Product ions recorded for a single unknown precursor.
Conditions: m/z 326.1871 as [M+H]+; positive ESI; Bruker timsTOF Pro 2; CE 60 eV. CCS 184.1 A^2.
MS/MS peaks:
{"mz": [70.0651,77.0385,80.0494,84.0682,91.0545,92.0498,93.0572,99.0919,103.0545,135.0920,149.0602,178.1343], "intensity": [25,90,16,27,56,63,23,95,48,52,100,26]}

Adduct [M+H]+ -> M = 326.1871 - 1.0073 = 325.1798 Da
Entry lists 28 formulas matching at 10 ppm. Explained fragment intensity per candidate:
C16H24FN3O3 -1.1 ppm, 100%
C19H23N3O2 +2.4 ppm, 100%
C16H27N3O2S -7.9 ppm, 100%
Rather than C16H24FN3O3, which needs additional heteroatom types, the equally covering C19H23N3O2 is selected (+2.4 ppm, RDBE 10).
MS2 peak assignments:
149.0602 C9H9O2+, loss of C10H15N3
99.0919 C5H11N2+, loss of C14H13NO2
92.0498 C6H6N+, loss of C13H18N2O2
91.0545 C7H7+, loss of C12H17N3O2; benzyl/tropylium
77.0385 C6H5+, loss of C13H19N3O2; phenyl
Fragmentation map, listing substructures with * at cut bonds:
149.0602 *C(=O)c1cc(CC)ccc1O
99.0919 *CN1CCN(*)CC1
92.0498 *Cc1ccccn1
Conclusion: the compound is CCc1ccc(O)c(C(=O)N2CCN(Cc3ccccn3)CC2)c1, formula C19H23N3O2.
